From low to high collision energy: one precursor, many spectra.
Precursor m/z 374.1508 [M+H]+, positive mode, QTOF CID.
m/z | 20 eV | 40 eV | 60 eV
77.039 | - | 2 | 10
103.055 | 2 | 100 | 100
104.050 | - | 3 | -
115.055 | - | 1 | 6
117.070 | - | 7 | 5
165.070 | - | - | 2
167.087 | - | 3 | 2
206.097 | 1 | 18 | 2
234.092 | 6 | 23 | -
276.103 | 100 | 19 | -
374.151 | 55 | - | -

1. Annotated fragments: 276.103 C18H14NO2+, 234.092 C16H12NO+, 206.097 C15H12N+, 77.039 C6H5+
2. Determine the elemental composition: C22H19N3O3
3. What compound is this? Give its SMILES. N(C(=O)CCc1nc(-c2ccccc2)c(-c2ccccc2)o1)c1cc(C)on1
